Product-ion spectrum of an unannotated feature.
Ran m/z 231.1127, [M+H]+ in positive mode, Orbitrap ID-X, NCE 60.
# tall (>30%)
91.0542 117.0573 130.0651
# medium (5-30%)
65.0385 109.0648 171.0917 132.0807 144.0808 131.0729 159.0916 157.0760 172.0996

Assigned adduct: [M+H]+. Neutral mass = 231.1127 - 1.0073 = 230.1054 Da.
Considering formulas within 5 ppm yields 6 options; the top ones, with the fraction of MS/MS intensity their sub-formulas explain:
C13H14N2O2 -0.5 ppm, 100%
C5H16ClFN6O -1.7 ppm, 34%
C8H15ClN6 +3.3 ppm, 34%
C6H14N8S -3.4 ppm, 6%
C8H15ClN6 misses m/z 171.0917; C13H14N2O2 gets it as C11H11N2+.
Fragments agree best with C13H14N2O2, which has 8 rings plus double bonds and a -0.5 ppm error.
Key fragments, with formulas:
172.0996 C11H12N2+, loss of C2H3O2
171.0917 C11H11N2+, loss of C2H4O2
159.0916 C10H11N2+, loss of C3H4O2
157.0760 C10H9N2+, loss of C3H6O2
91.0542 C7H7+, loss of C6H8N2O2
Fragment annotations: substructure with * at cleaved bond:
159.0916 *c1cnn(-c2cccc(C)c2)c1*
157.0760 *c1cnn(-c2cccc(C)c2)c1*
91.0542 *c1cccc(C)c1
Structure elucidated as CCc1c(C(=O)O)cnn1-c1cccc(C)c1; its formula is C13H14N2O2.
